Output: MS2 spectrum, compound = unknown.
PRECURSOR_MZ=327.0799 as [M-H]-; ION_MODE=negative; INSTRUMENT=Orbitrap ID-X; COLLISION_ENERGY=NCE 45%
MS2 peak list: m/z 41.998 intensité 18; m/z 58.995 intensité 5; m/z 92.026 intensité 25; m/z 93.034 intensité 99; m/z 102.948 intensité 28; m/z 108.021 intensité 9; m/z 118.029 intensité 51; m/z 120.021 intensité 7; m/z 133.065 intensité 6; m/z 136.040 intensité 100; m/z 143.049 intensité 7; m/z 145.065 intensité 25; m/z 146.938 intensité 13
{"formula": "C17H16N2O3S", "smiles": "O=C(NN=Cc1cccc(OC2CSC2)c1)c1ccccc1O"}
